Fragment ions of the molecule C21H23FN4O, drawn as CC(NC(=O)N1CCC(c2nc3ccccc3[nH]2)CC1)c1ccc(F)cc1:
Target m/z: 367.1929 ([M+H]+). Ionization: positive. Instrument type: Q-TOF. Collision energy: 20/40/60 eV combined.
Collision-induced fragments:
strong (over 30%): 123.061 [C8H8F+] 228.114 [C13H14N3O+] 245.140 [C13H17N4O+] 367.193 [C21H24FN4O+]. medium (5 to 30%): 77.039 [C6H5+] 103.054 [C8H7+] 119.061 [C7H7N2+] 157.077 [C10H9N2+] 158.084 [C10H10N2+] 169.077 170.084 [C11H10N2+] 185.108 202.135. weak (up to 5%): 82.065 [C5H8N+] 131.061 [C8H7N2+] 132.068 [C8H8N2+] 156.069 171.091 [C11H11N2+] 183.092 [C9H12FN2O+] 200.118 [C12H14N3+].
